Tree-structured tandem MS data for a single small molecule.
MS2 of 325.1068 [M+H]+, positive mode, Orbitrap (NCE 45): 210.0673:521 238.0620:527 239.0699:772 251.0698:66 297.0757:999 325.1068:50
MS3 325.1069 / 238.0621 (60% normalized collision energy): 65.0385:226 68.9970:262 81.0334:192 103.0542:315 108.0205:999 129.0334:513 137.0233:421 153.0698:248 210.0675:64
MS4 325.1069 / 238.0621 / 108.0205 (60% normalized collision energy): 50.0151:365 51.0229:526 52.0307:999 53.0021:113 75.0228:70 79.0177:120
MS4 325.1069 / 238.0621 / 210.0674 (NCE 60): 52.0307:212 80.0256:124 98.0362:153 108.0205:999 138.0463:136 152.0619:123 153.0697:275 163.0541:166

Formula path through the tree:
C19H17O5+, minus C4H7O2 gives C15H10O3+, minus CO gives C14H10O2+
formula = C19H16O5
name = Efloxate
smiles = CCOC(=O)COc1ccc2c(=O)cc(-c3ccccc3)oc2c1
